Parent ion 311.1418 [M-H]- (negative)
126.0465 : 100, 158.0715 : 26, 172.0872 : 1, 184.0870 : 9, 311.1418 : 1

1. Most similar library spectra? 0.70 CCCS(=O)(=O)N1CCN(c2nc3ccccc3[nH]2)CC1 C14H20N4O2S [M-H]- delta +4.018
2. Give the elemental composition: C16H17FN6
3. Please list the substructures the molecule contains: benzene ring; piperazine; imidazole; pyrimidine; aryl fluoride
4. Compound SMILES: c12ccccc1nc(N1CCN(c3ncnc(C)c3F)CC1)[nH]2
5. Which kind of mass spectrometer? Orbitrap ID-X
6. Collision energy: NCE 45%
